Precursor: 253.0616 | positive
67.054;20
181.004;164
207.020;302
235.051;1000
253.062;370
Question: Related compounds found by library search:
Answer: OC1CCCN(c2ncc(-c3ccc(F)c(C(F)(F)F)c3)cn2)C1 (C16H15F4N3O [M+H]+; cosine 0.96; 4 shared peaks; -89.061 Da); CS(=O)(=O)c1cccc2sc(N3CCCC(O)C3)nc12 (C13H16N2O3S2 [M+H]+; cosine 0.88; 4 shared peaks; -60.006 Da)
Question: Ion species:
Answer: [M+H]+
Question: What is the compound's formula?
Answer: C9H11F3N2OS
Question: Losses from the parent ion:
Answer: H2O (water) to 235.051
Question: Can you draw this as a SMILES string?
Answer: OC1CCCN(c2ncc(C(F)(F)F)s2)C1
Question: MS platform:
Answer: Orbitrap ID-X
Question: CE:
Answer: NCE 30%
